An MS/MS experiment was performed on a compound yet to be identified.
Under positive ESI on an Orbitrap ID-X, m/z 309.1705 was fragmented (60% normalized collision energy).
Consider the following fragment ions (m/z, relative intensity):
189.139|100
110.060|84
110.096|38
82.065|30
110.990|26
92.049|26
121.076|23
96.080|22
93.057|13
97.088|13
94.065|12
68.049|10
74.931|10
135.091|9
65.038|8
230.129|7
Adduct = [M+H]+
Formula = C18H20N4O
Smiles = N#Cc1ccnc(OCC2CCN(Cc3cccnc3)CC2)c1
